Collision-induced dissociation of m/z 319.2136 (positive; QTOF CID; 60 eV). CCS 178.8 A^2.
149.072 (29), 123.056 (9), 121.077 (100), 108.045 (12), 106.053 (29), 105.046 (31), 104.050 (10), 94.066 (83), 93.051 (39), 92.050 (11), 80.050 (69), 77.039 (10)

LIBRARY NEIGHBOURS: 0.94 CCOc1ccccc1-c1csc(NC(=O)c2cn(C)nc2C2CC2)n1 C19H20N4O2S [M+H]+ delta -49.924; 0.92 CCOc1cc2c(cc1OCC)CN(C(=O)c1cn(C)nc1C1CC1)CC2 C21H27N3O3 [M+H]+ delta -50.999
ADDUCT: [M+H]+
FORMULA: C17H26N4O2
FRAGMENTS: 149.072 C8H9N2O+; 121.077 C7H9N2+; 105.046 C6H5N2+; 94.066 C6H8N+; 80.050 C5H6N+
GROUPS: amide; tertiary amine; morpholine; pyrrolidine; pyrazole
SMILES: CC1C(N2CCOCC2)CCN1C(=O)c1cn(C)nc1C1CC1
